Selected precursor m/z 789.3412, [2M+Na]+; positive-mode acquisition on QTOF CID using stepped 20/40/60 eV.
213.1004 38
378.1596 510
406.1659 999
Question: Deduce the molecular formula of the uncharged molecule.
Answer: C20H22FN5O2
Question: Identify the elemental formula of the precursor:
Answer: C40H44F2N10NaO4+
